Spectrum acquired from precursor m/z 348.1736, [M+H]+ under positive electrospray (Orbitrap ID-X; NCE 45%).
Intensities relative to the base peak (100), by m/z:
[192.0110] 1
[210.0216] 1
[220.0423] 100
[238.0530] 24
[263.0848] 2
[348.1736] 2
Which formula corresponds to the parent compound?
C18H25N3O2S
Candidate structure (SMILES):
CCn1ccc2sc(C)c(C(=O)N3CCN(C(C)C)CC3)c2c1=O
Name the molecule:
5-ETHYL-2-METHYL-3-[4-(PROPAN-2-YL)PIPERAZINE-1-CARBONYL]-4H,5H-THIENO[3,2-C]PYRIDIN-4-ONE
